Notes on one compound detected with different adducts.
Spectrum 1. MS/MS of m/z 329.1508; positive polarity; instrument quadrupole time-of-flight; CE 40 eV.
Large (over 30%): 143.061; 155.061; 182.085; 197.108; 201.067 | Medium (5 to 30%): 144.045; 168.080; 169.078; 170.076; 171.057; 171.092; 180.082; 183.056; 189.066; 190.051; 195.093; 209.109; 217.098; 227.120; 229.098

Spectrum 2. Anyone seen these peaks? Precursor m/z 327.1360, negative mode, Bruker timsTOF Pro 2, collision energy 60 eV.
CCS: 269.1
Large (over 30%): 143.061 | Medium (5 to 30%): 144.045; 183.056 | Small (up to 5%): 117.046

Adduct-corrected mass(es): 328.1435 from 329.1508 as [M+H]+, 328.1433 from 327.1360 as [M-H]-.
Assigned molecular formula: C18H20N2O4. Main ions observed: from the [M-H]- precursor, 183.056 C11H7N2O-, 144.045 C9H6NO-, 143.061 C9H7N2-. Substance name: ethyl 4-[2-(cyclopropylmethoxy)acetamido]quinoline-2-carboxylate. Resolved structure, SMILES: CCOC(=O)c1cc(NC(=O)COCC2CC2)c2ccccc2n1.
